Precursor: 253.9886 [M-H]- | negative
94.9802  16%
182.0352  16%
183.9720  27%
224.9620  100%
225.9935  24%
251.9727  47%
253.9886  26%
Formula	C10H7Cl2N3O
Fragments	225.9935 C9H6Cl2N3-; 224.9620 C9H3Cl2N2O-; 183.9720 C8H4Cl2N-; 182.0352 C10H4N3O-
Neutral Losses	CO (carbon monoxide) to 225.9935
Rdbe	8
Class	Diazanaphthalenes / Benzodiazines
Name	anagrelide
Smiles	O=C1CN2Cc3c(ccc(Cl)c3Cl)NC2=N1
Instrument	Orbitrap ID-X
Collision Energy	NCE 45%
